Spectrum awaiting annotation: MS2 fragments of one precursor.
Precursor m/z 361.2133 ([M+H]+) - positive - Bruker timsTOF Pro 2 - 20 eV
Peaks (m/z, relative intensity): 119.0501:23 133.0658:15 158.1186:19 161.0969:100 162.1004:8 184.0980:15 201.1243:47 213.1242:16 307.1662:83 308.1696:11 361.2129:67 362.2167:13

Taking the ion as [M+H]+, the neutral mass is 361.2133 - 1.0073 = 360.2060 Da.
Against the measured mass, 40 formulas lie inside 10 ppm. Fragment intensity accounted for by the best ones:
C13H28N8O2S +1.2 ppm, 93%
C20H28N2O4 +3.1 ppm, 93%
C18H30F2N2OS +3.7 ppm, 85%
C14H29N6O3P +6.0 ppm, 93%
C13H25FN8O3 +7.4 ppm, 93%
Result: C20H28N2O4 (+3.1 ppm, RDBE 8). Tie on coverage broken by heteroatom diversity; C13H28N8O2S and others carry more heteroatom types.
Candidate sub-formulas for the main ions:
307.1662 C16H23N2O4+, loss of C4H6
201.1243 C9H17N2O3+, loss of C11H12O
161.0969 C11H13O+, loss of C9H16N2O3
158.1186 C8H16NO2+, loss of C12H13NO2
119.0501 C8H7O+, loss of C12H22N2O3
Here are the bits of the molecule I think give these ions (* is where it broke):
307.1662 *Oc1ccccc1CNC(=O)N1CCOC2(CCOCC2)C1
201.1243 *NC(=O)N1CCOC2(CCOCC2)C1
161.0969 *Cc1ccccc1OCC1CC1
158.1186 *N1CCOC2(CCOCC2)C1
Hence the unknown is O=C(NCc1ccccc1OCC1CC1)N1CCOC2(CCOCC2)C1, corresponding to C20H28N2O4.
